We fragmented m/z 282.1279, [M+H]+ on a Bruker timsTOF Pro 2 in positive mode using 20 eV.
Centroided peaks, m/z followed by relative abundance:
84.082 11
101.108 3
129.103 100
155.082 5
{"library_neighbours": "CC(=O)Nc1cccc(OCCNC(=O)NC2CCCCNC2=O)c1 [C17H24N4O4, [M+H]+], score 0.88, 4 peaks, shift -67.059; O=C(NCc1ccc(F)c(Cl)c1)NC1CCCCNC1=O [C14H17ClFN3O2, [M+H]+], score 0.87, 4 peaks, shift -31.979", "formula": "C13H19N3O2S", "fragments": "155.082 C7H11N2O2+, 129.103 C6H13N2O+, 84.082 C5H10N+", "smiles": "O=C(NCCc1cccs1)NC1CCCCNC1=O"}
